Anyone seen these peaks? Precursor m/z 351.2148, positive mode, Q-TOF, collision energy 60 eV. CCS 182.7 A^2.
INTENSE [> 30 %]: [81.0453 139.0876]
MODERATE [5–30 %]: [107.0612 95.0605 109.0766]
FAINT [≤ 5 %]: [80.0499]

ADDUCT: [M+H]+
FORMULA: C16H26N6O3
SMILES: C(c1cnn(CCOC)c1)N1CC(OC)CC1c1n[nH]c(=O)n1CC
